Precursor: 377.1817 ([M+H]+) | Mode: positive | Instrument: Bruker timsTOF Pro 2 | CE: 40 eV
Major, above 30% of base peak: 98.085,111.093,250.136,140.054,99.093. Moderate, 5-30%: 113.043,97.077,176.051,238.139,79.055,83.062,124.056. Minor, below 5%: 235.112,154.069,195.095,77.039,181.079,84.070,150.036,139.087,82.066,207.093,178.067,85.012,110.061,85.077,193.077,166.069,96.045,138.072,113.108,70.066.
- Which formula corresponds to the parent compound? C19H25FN4OS
- Give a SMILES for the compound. CC(C)c1cnc(CN2CCN(CC(=O)Nc3ccccc3F)CC2)s1
